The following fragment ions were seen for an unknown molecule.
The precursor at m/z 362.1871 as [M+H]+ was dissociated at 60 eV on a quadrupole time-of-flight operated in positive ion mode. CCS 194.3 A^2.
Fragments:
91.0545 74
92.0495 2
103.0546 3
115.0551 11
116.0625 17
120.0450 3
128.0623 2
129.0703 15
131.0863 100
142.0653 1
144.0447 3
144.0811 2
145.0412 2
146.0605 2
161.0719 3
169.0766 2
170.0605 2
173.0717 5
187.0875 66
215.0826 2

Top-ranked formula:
C22H23N3O2
SMILES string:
c1cccc2c1C(NC(=O)CCCc1nc3ccccc3c(=O)[nH]1)CCC2
